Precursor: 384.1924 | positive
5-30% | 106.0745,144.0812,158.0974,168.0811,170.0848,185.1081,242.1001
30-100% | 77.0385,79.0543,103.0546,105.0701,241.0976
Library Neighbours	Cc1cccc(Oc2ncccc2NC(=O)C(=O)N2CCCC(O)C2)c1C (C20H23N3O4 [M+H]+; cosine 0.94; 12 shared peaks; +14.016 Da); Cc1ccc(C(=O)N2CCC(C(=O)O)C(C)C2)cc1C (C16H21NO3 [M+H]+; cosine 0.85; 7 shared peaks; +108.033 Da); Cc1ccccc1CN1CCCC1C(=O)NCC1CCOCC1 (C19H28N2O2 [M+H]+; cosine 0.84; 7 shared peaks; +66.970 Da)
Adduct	[M+H]+
Formula	C21H25N3O4
Precursor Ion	C21H26N3O4+
Fragments	241.0976 C14H13N2O2+; 185.1081 C12H13N2+; 170.0848 C11H10N2+; 168.0811 C12H10N+; 105.0701 C8H9+; 103.0546 C8H7+; 79.0543 C6H7+; 77.0385 C6H5+
Smiles	Cc1cccc(Oc2ncccc2NC(=O)C(=O)N2CC(C)OC(C)C2)c1C
Instrument	Bruker timsTOF Pro 2
Collision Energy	60 eV
Ccs	203.5
